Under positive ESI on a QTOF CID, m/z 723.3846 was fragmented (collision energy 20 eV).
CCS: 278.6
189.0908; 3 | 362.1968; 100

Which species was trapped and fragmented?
[2M+H]+
Predicted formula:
C20H27NO5
Structure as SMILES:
O=C(O)CCN(C(=O)c1ccc(OC2CCCC2)cc1)C1CCOCC1
